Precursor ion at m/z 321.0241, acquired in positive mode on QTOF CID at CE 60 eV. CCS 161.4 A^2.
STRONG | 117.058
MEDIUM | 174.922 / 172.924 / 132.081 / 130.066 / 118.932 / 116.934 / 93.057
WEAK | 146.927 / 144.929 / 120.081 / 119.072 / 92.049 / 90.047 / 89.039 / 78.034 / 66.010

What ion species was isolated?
[M+H]+
Based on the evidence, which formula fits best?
C14H13BrN2O2
Which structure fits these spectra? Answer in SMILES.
c1cc(Br)oc1C(=O)N1CCCC1c1ccccn1
